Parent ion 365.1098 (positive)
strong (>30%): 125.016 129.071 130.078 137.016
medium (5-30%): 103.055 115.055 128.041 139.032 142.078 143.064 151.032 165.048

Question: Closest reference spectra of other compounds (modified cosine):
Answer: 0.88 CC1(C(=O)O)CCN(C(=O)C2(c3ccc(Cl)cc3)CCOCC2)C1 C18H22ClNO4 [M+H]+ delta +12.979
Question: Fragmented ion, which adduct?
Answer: [M+H]+
Question: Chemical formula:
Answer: C18H21ClN2O2S
Question: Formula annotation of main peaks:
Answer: 143.064 C6H11N2S+; 139.032 C8H8Cl+; 137.016 C6H5N2S+; 130.078 C10H10+; 129.071 C10H9+; 125.016 C7H6Cl+; 115.055 C9H7+; 103.055 C8H7+
Question: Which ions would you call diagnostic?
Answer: 125.016 = chlorobenzyl
Question: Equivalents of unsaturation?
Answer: 9
Question: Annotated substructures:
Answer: amide; benzene ring; thiazole; aryl chloride
Question: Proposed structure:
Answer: CC(C)c1cnc(NC(=O)C2(c3ccc(Cl)cc3)CCOCC2)s1
Question: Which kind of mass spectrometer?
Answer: Bruker timsTOF Pro 2
Question: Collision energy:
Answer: 60 eV
Question: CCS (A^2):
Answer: 189.4
